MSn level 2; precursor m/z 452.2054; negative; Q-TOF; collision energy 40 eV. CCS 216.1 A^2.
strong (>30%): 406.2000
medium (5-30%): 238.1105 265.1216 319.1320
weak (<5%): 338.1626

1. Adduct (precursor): [M+HCOO]-
2. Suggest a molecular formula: C21H25N7O2
3. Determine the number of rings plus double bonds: 13
4. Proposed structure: O=C(CCN1CCOCC1)Nc1cccc(CNc2cncc(-n3cccn3)n2)c1
